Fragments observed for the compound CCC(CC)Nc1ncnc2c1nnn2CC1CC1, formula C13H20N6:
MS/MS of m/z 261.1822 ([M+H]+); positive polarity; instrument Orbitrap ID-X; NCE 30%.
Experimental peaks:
LARGE: m/z 137.0570 191.1042
MEDIUM: m/z 55.0541 109.0507 207.1358 261.1830
